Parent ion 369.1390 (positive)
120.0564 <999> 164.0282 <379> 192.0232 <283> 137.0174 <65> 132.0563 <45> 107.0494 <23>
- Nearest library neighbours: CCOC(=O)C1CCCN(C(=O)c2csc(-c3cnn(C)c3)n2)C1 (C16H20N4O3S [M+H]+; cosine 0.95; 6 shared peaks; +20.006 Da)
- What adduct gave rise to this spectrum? [M+H]+
- What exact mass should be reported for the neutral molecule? 368.1307
- Formula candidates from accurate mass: C19H20N4O2S (+2.8 ppm), C15H26Cl2F4O (+5.5 ppm), C16H30ClO3PS (-6.7 ppm); 102 CHNOPSFCl formulas within 10 ppm
- Based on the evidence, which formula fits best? C19H20N4O2S
- What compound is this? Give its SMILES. Cn1cc(-c2nc(C(=O)N3CCC(c4ccc(O)cc4)CC3)cs2)cn1
- Which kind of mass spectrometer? Bruker timsTOF Pro 2
- Energy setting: 60 eV
- Collision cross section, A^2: 196.3
